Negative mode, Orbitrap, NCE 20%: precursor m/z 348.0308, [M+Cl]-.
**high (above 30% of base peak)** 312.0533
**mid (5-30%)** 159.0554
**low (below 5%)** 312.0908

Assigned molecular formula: C16H12ClN3O2. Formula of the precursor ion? C16H12Cl2N3O2-. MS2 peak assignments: 312.0533 C16H11ClN3O2-. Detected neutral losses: ClH (hydrogen chloride) to 312.0533. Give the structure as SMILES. O=C(Cn1c(=O)cnc2ccccc21)Nc1ccc(Cl)cc1.
